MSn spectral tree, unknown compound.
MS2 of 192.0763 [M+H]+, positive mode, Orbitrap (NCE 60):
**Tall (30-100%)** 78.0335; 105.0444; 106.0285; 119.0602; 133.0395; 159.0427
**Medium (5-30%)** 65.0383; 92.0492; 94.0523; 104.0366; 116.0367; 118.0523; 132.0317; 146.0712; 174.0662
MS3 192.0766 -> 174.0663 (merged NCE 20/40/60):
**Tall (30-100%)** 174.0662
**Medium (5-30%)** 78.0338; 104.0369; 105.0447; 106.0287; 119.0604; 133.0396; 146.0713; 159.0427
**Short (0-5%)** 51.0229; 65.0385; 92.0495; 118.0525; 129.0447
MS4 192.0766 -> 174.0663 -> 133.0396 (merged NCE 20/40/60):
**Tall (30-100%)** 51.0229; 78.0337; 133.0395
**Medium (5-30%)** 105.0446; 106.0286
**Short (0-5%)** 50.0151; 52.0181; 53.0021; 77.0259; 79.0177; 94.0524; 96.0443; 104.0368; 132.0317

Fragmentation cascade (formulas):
C9H10N3O2+ -(H2O)-> C9H8N3O+ -(C2H3N)-> C7H5N2O+
Chemical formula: C9H9N3O2. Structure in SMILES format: Cn1cc(-c2c[nH]cc2C(=O)O)cn1.
